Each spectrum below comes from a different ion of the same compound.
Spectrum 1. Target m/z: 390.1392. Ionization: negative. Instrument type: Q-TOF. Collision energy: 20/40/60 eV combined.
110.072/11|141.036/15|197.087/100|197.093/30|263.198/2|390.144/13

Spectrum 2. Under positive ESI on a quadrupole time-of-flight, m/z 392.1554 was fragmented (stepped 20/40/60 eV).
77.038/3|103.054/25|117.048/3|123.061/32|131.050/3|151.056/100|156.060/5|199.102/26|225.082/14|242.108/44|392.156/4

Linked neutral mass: 391.1465 from 390.1392 as [M-H]-; 391.1481 from 392.1554 as [M+H]+
What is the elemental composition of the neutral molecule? C18H22FN5O2S. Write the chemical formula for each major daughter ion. from the [M-H]- precursor, 197.087 C8H13N4S-, 110.072 C5H8N3-. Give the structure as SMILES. CCc1nsc(N2CCN(C(=O)NC3CCOc4c(F)cccc43)CC2)n1.
